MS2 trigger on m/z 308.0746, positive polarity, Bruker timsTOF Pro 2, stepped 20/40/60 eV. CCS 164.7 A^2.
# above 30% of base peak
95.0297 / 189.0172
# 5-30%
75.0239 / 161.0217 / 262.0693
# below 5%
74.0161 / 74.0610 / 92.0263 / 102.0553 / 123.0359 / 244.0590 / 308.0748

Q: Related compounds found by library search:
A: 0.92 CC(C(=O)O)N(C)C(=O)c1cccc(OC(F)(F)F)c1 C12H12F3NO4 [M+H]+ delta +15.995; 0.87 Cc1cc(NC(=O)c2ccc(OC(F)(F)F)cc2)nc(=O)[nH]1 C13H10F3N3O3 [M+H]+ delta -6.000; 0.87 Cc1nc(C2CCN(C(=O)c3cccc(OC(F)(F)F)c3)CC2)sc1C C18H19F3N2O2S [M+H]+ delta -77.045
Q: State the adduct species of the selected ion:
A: [M+H]+
Q: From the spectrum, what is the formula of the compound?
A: C12H12F3NO5
Q: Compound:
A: 2-hydroxy-2-methyl-3-{[3-(trifluoromethoxy)phenyl]formamido}propanoic acid
Q: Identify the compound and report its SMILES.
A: CC(O)(CNC(=O)c1cccc(OC(F)(F)F)c1)C(=O)O
